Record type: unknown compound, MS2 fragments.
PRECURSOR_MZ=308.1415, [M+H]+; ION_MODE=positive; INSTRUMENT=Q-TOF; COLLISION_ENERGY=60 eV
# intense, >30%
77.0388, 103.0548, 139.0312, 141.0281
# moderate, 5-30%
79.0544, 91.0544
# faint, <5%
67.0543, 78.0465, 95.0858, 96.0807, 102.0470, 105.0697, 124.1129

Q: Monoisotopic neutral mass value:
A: 307.1339
Q: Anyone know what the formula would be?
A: C17H22ClNO2
Q: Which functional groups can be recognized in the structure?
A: amide, alcohol, benzene ring, piperidine, aryl chloride
Q: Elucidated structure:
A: Cc1cccc(CC(=O)N2CCC(O)CC23CCC3)c1Cl
